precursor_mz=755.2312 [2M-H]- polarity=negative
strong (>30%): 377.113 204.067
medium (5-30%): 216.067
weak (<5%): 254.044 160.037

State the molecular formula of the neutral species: C19H17F3N2O3. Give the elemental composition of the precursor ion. C38H33F6N4O6-. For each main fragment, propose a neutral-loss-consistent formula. 204.067 C11H10NO3-. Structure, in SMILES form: Cc1ccc(NC(=O)C2CC(=O)N(c3cccc(C(F)(F)F)c3)C2)c(O)c1. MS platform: Bruker timsTOF Pro 2. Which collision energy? 40 eV. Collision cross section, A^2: 257.6.
